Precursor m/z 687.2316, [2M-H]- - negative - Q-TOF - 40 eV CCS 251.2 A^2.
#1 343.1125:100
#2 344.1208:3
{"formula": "C18H20N2O3S", "fragments": "343.1125 C18H19N2O3S-"}
